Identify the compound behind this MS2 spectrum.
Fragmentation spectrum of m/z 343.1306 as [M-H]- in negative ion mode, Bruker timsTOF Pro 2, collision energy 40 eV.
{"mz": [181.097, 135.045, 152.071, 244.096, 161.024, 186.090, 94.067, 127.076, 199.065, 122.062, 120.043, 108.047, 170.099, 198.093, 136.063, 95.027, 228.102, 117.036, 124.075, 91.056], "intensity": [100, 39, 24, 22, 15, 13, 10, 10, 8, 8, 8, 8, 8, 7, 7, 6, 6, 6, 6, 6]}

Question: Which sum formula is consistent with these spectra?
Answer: C18H20N2O5
Question: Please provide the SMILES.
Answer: Cc1cc(C2(NC(=O)c3cccc(CC(=O)O)c3)CCOCC2)on1
